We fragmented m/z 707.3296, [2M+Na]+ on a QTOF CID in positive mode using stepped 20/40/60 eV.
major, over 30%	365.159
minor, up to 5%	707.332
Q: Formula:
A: C18H22N4O3
